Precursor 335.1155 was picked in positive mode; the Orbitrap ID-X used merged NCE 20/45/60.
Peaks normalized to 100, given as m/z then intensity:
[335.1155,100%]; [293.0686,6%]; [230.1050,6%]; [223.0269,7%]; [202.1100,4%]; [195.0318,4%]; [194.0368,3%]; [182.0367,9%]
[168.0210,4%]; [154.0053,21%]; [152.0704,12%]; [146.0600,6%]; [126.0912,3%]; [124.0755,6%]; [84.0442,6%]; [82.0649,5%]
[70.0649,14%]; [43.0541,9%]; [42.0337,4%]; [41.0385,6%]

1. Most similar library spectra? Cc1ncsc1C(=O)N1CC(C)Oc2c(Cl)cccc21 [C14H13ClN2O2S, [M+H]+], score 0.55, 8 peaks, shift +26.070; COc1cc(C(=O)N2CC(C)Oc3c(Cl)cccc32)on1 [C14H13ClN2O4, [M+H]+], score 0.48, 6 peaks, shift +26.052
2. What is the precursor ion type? [M+H]+
3. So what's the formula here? C17H19ClN2O3
4. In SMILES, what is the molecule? Cc1nc(C(C)C)oc1C(=O)N1CC(C)Oc2c(Cl)cccc21
